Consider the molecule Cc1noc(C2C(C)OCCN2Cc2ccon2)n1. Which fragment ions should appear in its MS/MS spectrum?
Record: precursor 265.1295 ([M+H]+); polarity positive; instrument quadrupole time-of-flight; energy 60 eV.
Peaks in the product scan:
MZ=66.0336 y=321; MZ=77.0387 y=549; MZ=78.0343 y=302; MZ=93.0450 y=851; MZ=105.0451 y=334; MZ=106.0661 y=301; MZ=107.0608 y=336; MZ=108.0558 y=731; MZ=109.0409 y=376; MZ=120.0557 y=933; MZ=122.0592 y=316; MZ=124.0504 y=719; MZ=134.0348 y=699; MZ=134.0719 y=905; MZ=136.0512 y=329; MZ=149.0587 y=1000; MZ=164.0819 y=413; MZ=176.0453 y=429; MZ=189.0782 y=433.
Collision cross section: 158.7
